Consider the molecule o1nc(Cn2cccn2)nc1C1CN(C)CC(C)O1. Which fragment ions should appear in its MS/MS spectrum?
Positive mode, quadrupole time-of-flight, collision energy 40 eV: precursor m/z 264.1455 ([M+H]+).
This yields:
72.081 8
81.045 42
84.081 11
86.097 48
96.056 18
96.081 5
100.076 20
108.056 8
109.077 8
114.092 41
123.068 100
135.067 19
142.087 4
147.067 3
149.047 19
165.077 5
CCS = 167.6
